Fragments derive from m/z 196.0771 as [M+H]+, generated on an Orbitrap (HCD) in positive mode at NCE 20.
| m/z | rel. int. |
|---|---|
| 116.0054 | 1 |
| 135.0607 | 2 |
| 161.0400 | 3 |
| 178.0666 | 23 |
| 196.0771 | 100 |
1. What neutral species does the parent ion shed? H2O (water) to 178.0666
2. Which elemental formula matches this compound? C10H10FNO2
3. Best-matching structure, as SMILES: O=C(O)c1cc(F)cc2c1CNCC2
